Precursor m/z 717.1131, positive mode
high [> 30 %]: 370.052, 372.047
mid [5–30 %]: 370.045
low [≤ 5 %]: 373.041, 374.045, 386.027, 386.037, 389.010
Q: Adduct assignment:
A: [2M+Na]+
Q: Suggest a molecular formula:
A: C15H14ClN5OS
Q: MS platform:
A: Bruker timsTOF Pro 2
Q: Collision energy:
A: 20 eV
